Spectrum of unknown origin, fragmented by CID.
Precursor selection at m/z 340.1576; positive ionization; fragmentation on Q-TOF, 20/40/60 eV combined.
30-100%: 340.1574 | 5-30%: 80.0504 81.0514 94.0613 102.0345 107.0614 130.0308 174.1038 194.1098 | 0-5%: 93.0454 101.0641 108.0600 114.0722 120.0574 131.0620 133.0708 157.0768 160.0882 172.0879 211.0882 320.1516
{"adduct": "[M+H]+", "formula": "C18H18FN5O", "smiles": "N#Cc1ccc(C(=O)NCC2CC(F)CN2Cc2ncccn2)cc1", "name": "4-cyano-N-{[(2S,4S)-4-fluoro-1-[(pyrimidin-2-yl)methyl]pyrrolidin-2-yl]methyl}benzamide"}
